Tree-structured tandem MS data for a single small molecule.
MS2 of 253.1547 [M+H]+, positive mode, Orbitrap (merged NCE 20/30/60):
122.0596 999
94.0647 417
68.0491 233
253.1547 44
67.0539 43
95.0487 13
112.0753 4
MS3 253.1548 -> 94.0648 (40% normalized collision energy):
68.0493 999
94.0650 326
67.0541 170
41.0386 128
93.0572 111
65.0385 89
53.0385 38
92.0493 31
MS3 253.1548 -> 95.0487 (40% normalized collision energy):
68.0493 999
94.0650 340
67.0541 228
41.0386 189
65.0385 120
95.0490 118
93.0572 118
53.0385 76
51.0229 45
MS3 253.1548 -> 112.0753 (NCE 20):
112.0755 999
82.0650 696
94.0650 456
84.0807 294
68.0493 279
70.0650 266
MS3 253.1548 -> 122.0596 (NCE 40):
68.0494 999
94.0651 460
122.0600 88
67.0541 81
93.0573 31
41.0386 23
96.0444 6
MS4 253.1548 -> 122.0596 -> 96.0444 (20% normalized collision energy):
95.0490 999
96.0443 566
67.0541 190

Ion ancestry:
C13H21N2O3+ -(C7H13NO3)-> C6H8N+
C13H21N2O3+ -(C7H14N2O2)-> C6H7O+
C13H21N2O3+ -(C7H11NO2)-> C6H10NO+
C13H21N2O3+ -(C6H13NO2)-> C7H8NO+ -(C2H2)-> C5H6NO+
- Formula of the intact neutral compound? C13H20N2O3
- Predicted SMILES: OCC1CN(Cc2cnc(C3CC3)o2)CCC1O
